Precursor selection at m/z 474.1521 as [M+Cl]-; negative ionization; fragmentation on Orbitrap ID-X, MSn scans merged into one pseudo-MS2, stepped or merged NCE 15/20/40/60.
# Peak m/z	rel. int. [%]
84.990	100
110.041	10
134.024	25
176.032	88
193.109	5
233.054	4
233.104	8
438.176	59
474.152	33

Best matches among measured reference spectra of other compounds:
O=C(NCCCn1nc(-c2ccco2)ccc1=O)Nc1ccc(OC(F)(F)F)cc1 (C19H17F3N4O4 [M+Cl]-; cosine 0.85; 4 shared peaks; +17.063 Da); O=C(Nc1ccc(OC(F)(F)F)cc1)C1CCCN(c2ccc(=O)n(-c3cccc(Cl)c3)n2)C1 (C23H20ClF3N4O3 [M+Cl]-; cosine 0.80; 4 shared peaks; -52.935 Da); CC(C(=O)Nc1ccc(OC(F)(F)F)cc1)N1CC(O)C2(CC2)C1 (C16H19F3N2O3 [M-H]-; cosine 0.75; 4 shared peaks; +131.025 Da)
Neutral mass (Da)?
439.1831
Formula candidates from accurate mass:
C20H24F3N5O3 (-1.0 ppm), C16H34N5O3PS2 (-3.1 ppm), C17H34ClN5O2S2 (-3.5 ppm), C20H30ClN5O2S (+4.2 ppm); 78 CHNOPSFCl formulas within 5 ppm
Determine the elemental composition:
C20H24F3N5O3
Fragmentation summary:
438.176 C20H23F3N5O3-, 193.109 C9H13N4O-, 176.032 C7H5F3NO-, 134.024 C7H4NO2-, 84.990 CF3O-
RDBE:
10
Contained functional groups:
amide; tertiary amine; benzene ring; piperidine; trifluoromethyl
Candidate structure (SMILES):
C1(n2c(C3CCN(CC(=O)Nc4ccc(OC(F)(F)F)cc4)CC3)nn(C)c2=O)CC1
